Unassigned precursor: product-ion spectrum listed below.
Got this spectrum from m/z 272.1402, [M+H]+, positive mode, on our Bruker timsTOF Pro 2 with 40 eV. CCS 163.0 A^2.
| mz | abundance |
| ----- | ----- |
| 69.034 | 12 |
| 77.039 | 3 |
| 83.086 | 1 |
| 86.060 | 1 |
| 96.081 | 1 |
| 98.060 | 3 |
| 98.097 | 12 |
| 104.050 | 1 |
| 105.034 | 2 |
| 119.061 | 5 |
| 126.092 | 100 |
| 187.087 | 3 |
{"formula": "C15H17N3O2", "smiles": "CCC(c1nnc(-c2ccccc2)o1)N1CCCC1=O"}
